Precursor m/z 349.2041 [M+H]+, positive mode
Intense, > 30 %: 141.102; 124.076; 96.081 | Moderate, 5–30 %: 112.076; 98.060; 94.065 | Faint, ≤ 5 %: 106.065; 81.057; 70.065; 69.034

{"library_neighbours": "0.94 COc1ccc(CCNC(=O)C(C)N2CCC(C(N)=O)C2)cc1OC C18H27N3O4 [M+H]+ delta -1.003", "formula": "C18H25FN4O2", "fragments": "141.102 C7H13N2O+; 124.076 C7H10NO+; 112.076 C6H10NO+; 106.065 C7H8N+; 98.060 C5H8NO+; 96.081 C6H10N+; 94.065 C6H8N+; 69.034 C4H5O+", "rdbe": "8", "smiles": "c1cc(N2CCN(C(=O)C(C)N3CCC(C(N)=O)C3)CC2)ccc1F", "instrument": "Bruker timsTOF Pro 2", "collision_energy": "60 eV", "ccs": "189.1"}
